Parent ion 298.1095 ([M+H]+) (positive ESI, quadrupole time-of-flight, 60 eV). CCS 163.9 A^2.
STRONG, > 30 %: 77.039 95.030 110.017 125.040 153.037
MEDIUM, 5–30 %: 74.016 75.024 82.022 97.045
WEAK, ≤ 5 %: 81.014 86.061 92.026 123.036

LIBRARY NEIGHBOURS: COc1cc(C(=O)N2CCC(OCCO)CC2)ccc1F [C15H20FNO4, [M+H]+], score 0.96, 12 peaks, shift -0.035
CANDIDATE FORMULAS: C14H16FNO5 (+3.3 ppm), C14H19NO4S (-4.2 ppm), C17H15NO4 (+7.1 ppm), C9H16F5NO4 (+7.7 ppm); 31 CHNOPSFCl formulas within 10 ppm
FORMULA: C14H16FNO5
GROUPS: carboxylic acid, amide, methoxy, benzene ring, morpholine, aryl fluoride
SMILES: COc1cc(C(=O)N2CCOCC2CC(=O)O)ccc1F
